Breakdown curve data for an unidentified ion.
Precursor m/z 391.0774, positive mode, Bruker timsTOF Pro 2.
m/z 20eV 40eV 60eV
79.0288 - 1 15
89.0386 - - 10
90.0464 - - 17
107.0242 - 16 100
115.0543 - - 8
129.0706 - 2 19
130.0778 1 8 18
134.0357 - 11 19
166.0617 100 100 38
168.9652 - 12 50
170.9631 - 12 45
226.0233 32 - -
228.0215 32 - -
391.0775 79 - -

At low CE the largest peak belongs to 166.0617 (C7H8N3O2+); by high CE, 107.0242 (C5H3N2O+) is largest.
Question: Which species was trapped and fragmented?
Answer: [M+H]+
Question: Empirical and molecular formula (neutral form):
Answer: C17H19BrN4O2
Question: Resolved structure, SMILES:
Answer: COCc1cc(NC(=O)N2CC(Cc3ccccc3Br)C2)ncn1
